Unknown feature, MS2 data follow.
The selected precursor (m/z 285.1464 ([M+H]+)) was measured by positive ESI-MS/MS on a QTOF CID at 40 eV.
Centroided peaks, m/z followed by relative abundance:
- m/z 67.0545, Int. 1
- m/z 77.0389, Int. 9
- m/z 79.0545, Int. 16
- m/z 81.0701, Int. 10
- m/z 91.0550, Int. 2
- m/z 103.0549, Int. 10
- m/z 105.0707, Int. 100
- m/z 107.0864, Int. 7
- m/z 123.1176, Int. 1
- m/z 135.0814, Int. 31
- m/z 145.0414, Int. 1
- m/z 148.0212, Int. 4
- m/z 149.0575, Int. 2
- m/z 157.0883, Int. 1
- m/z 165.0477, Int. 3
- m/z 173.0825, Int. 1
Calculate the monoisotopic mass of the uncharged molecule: 284.1386. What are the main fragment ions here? 135.0814 C9H11O+, 107.0864 C8H11+, 105.0707 C8H9+, 103.0549 C8H7+, 81.0701 C6H9+, 79.0545 C6H7+, 77.0389 C6H5+. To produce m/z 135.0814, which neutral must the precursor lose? C5H6N6. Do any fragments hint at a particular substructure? 91.0550 = benzyl/tropylium; 77.0389 = phenyl. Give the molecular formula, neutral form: C14H16N6O. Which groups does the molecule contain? methoxy; aniline nitrogen; benzene ring. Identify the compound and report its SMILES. COc1ccc(C)cc1CN(C)c1ccc2nnnn2n1.
